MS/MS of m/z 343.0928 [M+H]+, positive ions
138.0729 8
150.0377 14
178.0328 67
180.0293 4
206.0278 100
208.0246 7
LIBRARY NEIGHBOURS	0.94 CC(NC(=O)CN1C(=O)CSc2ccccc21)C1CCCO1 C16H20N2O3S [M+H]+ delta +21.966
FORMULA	C15H16F2N2O3S
FRAGMENTS	150.0377 C8H8NS+, 138.0729 C5H10F2NO+
SMILES	c1ccc2c(c1)N(CC(=O)N1CC(OCC(F)F)C1)C(=O)CS2
INSTRUMENT	Bruker timsTOF Pro 2
COLLISION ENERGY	20 eV
CCS	173.5
